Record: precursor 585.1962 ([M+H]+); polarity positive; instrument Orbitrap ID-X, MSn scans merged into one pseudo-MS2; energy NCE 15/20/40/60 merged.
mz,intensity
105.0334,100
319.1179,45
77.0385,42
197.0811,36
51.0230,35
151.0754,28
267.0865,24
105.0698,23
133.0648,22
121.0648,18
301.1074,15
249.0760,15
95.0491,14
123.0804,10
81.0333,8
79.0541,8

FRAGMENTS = 319.1179 C17H19O6+, 267.0865 C13H15O6+, 197.0811 C10H13O4+, 151.0754 C9H11O2+, 105.0698 C8H9+, 105.0334 C7H5O+, 77.0385 C6H5+, 51.0230 C4H3+
FORMULA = C30H32O12
RDBE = 15
GROUPS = ester, alcohol, glycoside, benzene ring
SMILES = CC12CC3(O)OC(O1)C1(COC(=O)c4ccccc4)C3CC21OC1OC(COC(=O)c2ccccc2)C(O)C(O)C1O
NAME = Benzoylpaeoniflorin
MAIN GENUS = Paeonia
